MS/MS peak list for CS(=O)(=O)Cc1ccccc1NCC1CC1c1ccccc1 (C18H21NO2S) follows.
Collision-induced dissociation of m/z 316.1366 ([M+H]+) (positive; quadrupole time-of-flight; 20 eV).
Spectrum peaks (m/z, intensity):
> 30 %: [106.0657 [C7H8N+]	131.0863 [C10H11+]]
5–30 %: [91.0572	129.0716	149.0618	186.0577 [C8H12NO2S+]]
≤ 5 %: [236.1412 [C17H18N+]]
